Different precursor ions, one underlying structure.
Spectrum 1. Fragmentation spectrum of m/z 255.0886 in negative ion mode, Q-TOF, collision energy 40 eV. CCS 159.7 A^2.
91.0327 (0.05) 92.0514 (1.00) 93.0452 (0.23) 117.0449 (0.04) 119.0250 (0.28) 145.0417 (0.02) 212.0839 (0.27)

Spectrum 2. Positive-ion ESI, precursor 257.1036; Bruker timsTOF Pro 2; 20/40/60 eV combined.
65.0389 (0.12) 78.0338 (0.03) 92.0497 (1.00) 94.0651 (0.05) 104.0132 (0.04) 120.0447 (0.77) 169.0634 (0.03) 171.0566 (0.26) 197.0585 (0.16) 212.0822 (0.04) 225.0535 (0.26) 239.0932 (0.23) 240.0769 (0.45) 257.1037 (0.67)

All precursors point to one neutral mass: 256.0959 from 255.0886 as [M-H]-; 256.0963 from 257.1036 as [M+H]+.
Which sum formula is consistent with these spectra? C13H12N4O2
Which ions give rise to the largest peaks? from the [M-H]- precursor, 212.0839 C12H10N3O-; 119.0250 C6H3N2O-; 117.0449 C7H5N2-; 93.0452 C5H5N2-; 92.0514 C6H6N-
Annotated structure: Cc1ncccc1C(=O)Nc1cccc(C(N)=O)n1
